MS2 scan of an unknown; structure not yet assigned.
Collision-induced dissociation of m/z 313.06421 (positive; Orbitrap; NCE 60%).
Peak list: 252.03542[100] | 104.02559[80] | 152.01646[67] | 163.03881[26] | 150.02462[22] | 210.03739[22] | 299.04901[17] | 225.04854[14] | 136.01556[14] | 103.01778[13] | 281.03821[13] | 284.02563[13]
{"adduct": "[M+H]+", "neutral_mass": "312.0569", "precursor_ion": "C16H13N2O3S+", "fragments": "299.04901 C15H11N2O3S+; 252.03542 C14H8N2OS+; 163.03881 C9H7O3+; 150.02462 C7H6N2S+; 104.02559 C7H4O+", "formula": "C16H12N2O3S", "rdbe": "12", "groups": "ester; amide; methoxy; benzene ring; thiazole", "smiles": "COC(=O)c1ccc(C(=O)Nc2ccc3scnc3c2)cc1"}
